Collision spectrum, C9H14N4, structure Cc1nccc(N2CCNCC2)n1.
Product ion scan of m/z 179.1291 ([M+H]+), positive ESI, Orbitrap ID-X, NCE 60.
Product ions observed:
strong (>30%): 136.0870 [C7H10N3+] 122.0713 [C6H8N3+] 109.0760 95.0603 [C5H7N2+] 93.0447 [C5H5N2+] 69.0447 [C3H5N2+] 68.0494 [C4H6N+] 42.0339 [C2H4N+]
medium (5-30%): 179.1293 [C9H15N4+] 150.1027 [C8H12N3+] 123.0791 [C6H9N3+] 110.0713 [C5H8N3+] 108.0682 94.0525 [C5H6N2+] 70.0651 [C4H8N+] 68.0369 [C3H4N2+] 66.0338 [C4H4N+] 56.0495 [C3H6N+] 54.0338 [C3H4N+] 44.0495 [C2H6N+]
